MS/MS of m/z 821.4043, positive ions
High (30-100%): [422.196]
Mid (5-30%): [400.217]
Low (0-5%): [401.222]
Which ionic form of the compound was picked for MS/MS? [2M+Na]+
If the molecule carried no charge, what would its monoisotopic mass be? 399.2071
Best-fit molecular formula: C21H26FN5O2
Major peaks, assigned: 422.196 C21H26FN5NaO2+
Instrument: Bruker timsTOF Pro 2
Energy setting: 20/40/60 eV combined
Collision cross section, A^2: 273.4
